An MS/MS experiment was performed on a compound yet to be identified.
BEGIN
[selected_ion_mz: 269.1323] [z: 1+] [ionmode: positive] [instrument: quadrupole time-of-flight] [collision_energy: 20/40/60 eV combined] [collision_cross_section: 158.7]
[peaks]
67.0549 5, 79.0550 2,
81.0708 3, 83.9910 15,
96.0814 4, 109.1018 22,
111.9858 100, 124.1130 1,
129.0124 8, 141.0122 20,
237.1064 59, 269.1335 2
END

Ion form [M+H]+; neutral M computed as 269.1323 - 1.0073 = 268.1250.
Filtering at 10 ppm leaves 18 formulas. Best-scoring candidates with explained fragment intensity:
C11H14F2N6 +0.8 ppm, 14%
C13H20N2O2S +1.8 ppm, 99%
C12H22ClFO3 +3.3 ppm, 37%
C11H22FO4P +3.9 ppm, 45%
C10H18F2N2O4 +5.8 ppm, 38%
Since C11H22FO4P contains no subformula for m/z 83.9910, and C13H20N2O2S yields C3H2NS+, the latter is preferred.
Fragment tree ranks C13H20N2O2S first (+1.8 ppm, RDBE 5).
The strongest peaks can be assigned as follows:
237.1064 C12H17N2OS+, loss of methanol (CH4O)
141.0122 C5H5N2OS+, loss of C8H16O
129.0124 C4H5N2OS+, loss of C9H16O
111.9858 C4H2NOS+, loss of C9H19NO
109.1018 C8H13+, loss of C5H8N2O2S
96.0814 C6H10N+, loss of C7H11NO2S
83.9910 C3H2NS+, loss of C10H19NO2
67.0549 C5H7+, loss of C8H14N2O2S
Best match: CCCC1(COC)CCCN1C(=O)c1cscn1 [C13H20N2O2S]
